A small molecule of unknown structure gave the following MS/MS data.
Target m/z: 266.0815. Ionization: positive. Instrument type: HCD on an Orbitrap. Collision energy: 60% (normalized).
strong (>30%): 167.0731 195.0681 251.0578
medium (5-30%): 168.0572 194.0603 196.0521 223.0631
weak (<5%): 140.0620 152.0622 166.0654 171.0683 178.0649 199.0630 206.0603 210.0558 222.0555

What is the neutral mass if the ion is [M+H]+? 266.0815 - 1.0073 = 265.0742 Da.
Q: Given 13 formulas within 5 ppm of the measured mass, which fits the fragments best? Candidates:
C7H13FN5O3P +0.8 ppm, 99%
C16H11NO3 +1.2 ppm, 99%
C9H17ClN3O2P -1.8 ppm, 44%
C14H13F2NS +2.1 ppm, 56%
Equal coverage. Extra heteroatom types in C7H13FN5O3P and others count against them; C16H11NO3 stands (+1.2 ppm, RDBE 12).
Consistent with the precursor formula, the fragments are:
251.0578 C15H9NO3+, loss of a methyl radical (CH3)
223.0631 C14H9NO2+, loss of C2H3O
222.0555 C14H8NO2+, loss of C2H4O
206.0603 C14H8NO+, loss of C2H4O2
195.0681 C13H9NO+, loss of C3H3O2
194.0603 C13H8NO+, loss of C3H4O2
Observed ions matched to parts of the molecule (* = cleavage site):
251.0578 *Oc1cc2c3c(cc4ccccc4c3c1O)NC2=O
Identify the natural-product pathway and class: Alkaloids / Tyrosine alkaloids
Known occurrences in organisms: Piper longum, Houttuynia cordata, Piper sanctum and 18 more
Matched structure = Piperolactam A, C16H11NO3, COc1cc2c3c(cc4ccccc4c3c1O)NC2=O
